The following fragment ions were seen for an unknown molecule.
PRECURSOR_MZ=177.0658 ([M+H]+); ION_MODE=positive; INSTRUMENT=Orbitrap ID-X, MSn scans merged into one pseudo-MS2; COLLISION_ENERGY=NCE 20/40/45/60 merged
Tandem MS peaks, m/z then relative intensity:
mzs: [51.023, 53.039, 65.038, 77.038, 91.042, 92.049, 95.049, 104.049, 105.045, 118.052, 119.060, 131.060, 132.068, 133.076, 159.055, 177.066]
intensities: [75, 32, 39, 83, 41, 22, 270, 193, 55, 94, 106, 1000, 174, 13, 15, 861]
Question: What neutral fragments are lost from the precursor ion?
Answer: CH2O2 (formic acid (or H2O + CO)) to 131.060
Question: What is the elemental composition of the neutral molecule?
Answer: C9H8N2O2
Question: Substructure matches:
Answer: carboxylic acid, benzene ring, imidazole
Question: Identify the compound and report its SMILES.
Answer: O=C(O)Cn1cnc2ccccc21
